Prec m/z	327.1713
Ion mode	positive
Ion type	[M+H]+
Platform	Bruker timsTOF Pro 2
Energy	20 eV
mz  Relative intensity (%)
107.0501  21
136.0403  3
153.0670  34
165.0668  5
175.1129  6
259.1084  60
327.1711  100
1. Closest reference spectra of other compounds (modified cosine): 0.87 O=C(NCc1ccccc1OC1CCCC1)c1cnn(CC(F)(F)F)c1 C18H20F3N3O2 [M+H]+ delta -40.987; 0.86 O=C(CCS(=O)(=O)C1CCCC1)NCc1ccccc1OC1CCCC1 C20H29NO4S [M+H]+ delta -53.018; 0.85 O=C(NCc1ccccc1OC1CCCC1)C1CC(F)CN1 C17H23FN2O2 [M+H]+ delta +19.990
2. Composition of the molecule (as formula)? C19H22N2O3
3. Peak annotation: 259.1084 C14H15N2O3+; 175.1129 C12H15O+; 165.0668 C8H9N2O2+; 153.0670 C7H9N2O2+; 107.0501 C7H7O+
4. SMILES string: Cn1ccc(C(=O)NCc2ccccc2OC2CCCC2)cc1=O
